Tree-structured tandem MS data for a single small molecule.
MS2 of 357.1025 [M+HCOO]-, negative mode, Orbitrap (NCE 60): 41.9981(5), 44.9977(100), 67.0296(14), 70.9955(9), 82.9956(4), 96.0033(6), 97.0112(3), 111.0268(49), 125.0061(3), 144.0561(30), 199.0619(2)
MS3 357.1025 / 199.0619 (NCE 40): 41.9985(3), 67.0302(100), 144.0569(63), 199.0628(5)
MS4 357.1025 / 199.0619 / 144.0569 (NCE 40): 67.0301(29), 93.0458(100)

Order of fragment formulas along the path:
C17H17N4O3S-, minus C7H10O2S gives C10H7N4O-, minus C2HNO gives C8H6N3-
1. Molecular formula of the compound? C16H16N4OS
2. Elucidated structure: c1cn(-c2ccc(CNC(=O)c3cc(C)c(C)s3)cn2)cn1
